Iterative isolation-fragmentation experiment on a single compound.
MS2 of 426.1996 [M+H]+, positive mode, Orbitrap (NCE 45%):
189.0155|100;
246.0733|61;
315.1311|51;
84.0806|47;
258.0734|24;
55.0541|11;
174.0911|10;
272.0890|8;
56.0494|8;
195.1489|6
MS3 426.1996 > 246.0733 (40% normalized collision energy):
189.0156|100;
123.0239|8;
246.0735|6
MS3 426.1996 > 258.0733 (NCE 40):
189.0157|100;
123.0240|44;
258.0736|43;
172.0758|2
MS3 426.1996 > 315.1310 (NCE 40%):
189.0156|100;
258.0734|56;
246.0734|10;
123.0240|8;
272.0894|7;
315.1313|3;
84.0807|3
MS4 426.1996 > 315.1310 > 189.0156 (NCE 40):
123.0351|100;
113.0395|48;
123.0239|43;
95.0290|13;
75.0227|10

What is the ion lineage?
C21H27F3N3O3+ -(C10H16N2O)-> C11H11F3NO2+
C21H27F3N3O3+ -(C9H16N2O)-> C12H11F3NO2+
C21H27F3N3O3+ -(C6H9NO)-> C15H18F3N2O2+ -(C7H14N2)-> C8H4F3O2+
What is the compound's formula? C21H26F3N3O3. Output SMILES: O=C(c1ccccc1OC(F)(F)F)N1CCCN(C2CCN(CC3CC3)C2=O)CC1. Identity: 1-(CYCLOPROPYLMETHYL)-3-{4-[2-(TRIFLUOROMETHOXY)BENZOYL]-1,4-DIAZEPAN-1-YL}PYRROLIDIN-2-ONE.
